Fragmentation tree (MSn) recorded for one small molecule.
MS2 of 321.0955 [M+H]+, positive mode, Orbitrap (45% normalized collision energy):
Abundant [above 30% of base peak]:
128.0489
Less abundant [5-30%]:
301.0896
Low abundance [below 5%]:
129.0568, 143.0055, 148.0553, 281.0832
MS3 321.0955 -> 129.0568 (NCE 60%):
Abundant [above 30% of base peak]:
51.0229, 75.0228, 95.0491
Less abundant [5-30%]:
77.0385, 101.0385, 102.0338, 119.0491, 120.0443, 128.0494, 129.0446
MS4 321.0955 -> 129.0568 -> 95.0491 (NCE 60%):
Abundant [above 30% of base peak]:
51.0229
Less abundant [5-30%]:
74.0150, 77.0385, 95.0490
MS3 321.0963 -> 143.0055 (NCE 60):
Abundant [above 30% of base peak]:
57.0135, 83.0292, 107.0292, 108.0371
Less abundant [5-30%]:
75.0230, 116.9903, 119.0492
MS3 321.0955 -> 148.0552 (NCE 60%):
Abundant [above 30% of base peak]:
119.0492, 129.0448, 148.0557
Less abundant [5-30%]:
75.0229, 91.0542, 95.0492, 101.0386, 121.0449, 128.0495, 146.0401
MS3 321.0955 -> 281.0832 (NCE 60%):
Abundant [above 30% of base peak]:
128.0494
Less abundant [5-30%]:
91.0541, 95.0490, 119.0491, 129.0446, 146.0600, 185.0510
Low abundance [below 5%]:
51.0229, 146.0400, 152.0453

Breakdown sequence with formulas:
C15H12F3N4O+ -(F2H2)-> C15H10FN4O+
What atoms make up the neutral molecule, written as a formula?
C15H11F3N4O
Annotated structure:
Cn1cc(NC(=O)c2ccc3ncccc3c2)c(C(F)(F)F)n1
